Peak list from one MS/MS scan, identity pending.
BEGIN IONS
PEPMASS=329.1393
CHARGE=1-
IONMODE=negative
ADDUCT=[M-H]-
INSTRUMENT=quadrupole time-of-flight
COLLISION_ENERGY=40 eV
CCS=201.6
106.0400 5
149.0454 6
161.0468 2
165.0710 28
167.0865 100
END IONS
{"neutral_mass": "330.1481", "precursor_ion": "C20H17N4O-", "fragments": "167.0865 C13H11-; 165.0710 C13H9-; 149.0454 C6H5N4O-; 106.0400 C5H4N3-", "formula": "C20H18N4O", "rdbe": "14", "groups": "benzene ring; pyrimidine", "smiles": "Cc1noc2ncnc(NCC(c3ccccc3)c3ccccc3)c12"}
